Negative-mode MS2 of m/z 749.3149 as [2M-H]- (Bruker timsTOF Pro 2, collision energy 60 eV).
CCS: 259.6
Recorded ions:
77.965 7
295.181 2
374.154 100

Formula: C19H25N3O3S
Fragments: 374.154 C19H24N3O3S-, 77.965 NO2S-
Groups: amide, aniline nitrogen, sulfonamide, benzene ring
Smiles: NS(=O)(=O)N1CCc2ccc(NC(=O)C3C4CC5CC(C4)CC3C5)cc21
